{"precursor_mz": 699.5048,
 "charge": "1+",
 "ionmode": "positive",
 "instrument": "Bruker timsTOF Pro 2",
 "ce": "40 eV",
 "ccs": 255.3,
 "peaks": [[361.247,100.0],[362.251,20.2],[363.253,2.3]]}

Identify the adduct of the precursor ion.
[2M+Na]+
exact_mass_neutral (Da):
338.2569
Molecular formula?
C19H34N2O3
Major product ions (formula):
361.247 C19H34N2NaO3+
What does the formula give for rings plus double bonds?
4
